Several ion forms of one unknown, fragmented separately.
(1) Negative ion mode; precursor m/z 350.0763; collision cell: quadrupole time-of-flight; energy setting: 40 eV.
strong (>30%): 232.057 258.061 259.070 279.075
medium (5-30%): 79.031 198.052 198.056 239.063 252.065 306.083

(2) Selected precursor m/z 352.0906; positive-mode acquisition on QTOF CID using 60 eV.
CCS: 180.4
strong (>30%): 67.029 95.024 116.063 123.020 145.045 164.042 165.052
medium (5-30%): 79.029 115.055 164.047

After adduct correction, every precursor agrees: 351.0836 from 350.0763 as [M-H]-, 351.0833 from 352.0906 as [M+H]+.
1. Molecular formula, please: C16H12F3N3O3
2. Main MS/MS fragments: from the [M+H]+ precursor, 145.045 C10H6F+, 95.024 C4H3N2O+, 79.029 C4H3N2+
3. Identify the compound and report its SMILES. c12ccc(C(F)(F)F)cc1CCN(C(=O)c1cnc(C(=O)O)cn1)C2
4. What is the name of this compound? 5-[6-(trifluoromethyl)-1,2,3,4-tetrahydroisoquinoline-2-carbonyl]pyrazine-2-carboxylic acid
